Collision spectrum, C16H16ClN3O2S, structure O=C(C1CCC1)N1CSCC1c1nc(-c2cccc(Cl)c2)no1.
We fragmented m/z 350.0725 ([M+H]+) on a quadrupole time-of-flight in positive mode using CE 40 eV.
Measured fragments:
ProductMz	rel. int. [%]	ion
83.0496	33	C5H7O+
88.0218	100	C3H6NS+
110.9998	4	C6H4Cl+
118.0523	3	C7H6N2+
153.0225	69	C7H6ClN2+
165.0224	8	C8H6ClN2+
181.0176	9	C8H6ClN2O+
